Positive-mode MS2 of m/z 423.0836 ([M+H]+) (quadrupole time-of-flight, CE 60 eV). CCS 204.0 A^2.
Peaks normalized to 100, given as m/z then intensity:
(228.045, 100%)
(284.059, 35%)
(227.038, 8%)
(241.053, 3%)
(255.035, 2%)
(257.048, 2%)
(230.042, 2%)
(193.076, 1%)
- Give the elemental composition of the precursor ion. C19H15ClF3N4O2+
- Determine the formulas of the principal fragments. 284.059 C15H11ClN3O+
- From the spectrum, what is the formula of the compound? C19H14ClF3N4O2
- Sum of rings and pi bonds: 13
- Top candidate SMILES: O=C1CN(C(=O)c2ccc3ncn(-c4ccc(Cl)cc4)c3c2)CN1CC(F)(F)F
